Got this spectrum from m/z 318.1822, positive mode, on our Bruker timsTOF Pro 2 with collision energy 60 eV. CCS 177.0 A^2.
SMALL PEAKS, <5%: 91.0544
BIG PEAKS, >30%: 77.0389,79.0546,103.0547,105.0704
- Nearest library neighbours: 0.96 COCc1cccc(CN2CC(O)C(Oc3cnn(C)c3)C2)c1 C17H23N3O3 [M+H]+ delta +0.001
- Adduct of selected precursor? [M+H]+
- Candidate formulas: C17H23N3O3 (+3.1 ppm), C15H20FN7 (-4.7 ppm), C10H20FN9O2 (+8.0 ppm); 23 CHNOPSFCl formulas within 10 ppm
- Give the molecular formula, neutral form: C17H23N3O3
- Fragment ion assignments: 105.0704 C8H9+; 79.0546 C6H7+; 77.0389 C6H5+
- Which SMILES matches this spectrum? COCc1cccc(CNC2COCC2Oc2cnn(C)c2)c1
- Molecule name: (3S,4S)-N-{[3-(methoxymethyl)phenyl]methyl}-4-[(1-methyl-1H-pyrazol-4-yl)oxy]oxolan-3-amine
